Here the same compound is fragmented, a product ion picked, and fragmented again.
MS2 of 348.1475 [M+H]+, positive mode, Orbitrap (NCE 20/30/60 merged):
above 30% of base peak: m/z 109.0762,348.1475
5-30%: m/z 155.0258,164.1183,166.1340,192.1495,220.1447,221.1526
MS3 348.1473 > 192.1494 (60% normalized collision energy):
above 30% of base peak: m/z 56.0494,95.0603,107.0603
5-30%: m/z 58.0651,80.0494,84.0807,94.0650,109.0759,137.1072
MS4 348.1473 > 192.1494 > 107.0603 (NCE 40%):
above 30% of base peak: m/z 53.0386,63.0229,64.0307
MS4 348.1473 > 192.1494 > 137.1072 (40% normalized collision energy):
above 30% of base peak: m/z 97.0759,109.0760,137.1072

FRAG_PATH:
C18H23ClN3O2+ -(C7H5ClO2)-> C11H18N3+ -(C5H11N)-> C6H7N2+
C18H23ClN3O2+ -(C7H5ClO2)-> C11H18N3+ -(C3H5N)-> C8H13N2+
Proposed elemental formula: C18H22ClN3O2. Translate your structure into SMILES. CC(Oc1ccccc1Cl)C(=O)N1CCC(c2ccnn2C)CC1.
